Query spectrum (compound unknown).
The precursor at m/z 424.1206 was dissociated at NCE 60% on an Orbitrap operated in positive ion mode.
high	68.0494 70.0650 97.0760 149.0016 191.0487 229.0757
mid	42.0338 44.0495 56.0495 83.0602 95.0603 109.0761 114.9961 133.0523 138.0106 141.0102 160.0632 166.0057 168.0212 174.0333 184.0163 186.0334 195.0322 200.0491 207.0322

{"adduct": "[M+H]+", "formula": "C18H22ClN5O3S", "smiles": "CC(C)n1cnc(S(=O)(=O)N(C)C2CN(Cc3noc4ccc(Cl)cc34)C2)c1"}
